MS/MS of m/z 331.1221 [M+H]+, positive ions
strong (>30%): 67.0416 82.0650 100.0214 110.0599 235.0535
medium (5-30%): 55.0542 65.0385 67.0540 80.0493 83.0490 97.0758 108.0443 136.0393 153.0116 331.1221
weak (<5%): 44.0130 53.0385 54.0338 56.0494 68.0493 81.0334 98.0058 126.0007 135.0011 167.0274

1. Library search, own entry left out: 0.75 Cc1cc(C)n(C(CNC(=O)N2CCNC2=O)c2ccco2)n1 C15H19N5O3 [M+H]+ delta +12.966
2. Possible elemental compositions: C16H18N4O2S (-0.7 ppm), C13H22ClF3N2S (+1.2 ppm), C10H21Cl2FN6O (+3.1 ppm), C9H15FN10OS (+4.0 ppm), C11H22O11 (-4.2 ppm); 31 CHNOPSFCl formulas within 5 ppm
3. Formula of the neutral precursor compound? C16H18N4O2S
4. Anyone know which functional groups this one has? urea; furan; thiophene; pyrazole
5. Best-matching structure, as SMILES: Cc1cc(C)n(C(CNC(=O)Nc2cccs2)c2ccco2)n1
6. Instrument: Orbitrap ID-X, MSn scans merged into one pseudo-MS2
7. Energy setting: NCE 15/20/40/60 merged
